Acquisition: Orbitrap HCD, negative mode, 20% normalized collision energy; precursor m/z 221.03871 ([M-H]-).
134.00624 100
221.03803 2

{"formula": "C10H10N2O2S", "smiles": "CN(CC(=O)O)c1nc2ccccc2s1"}
